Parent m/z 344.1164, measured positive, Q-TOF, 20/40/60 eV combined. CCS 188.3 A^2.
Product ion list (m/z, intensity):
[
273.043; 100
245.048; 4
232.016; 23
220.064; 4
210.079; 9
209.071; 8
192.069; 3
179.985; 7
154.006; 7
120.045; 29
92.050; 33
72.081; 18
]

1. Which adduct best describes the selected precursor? [M+H]+
2. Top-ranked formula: C18H18ClN3O2
3. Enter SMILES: Cc1ncccc1C(=O)Nc1cc(Cl)ccc1C(=O)N1CCCC1
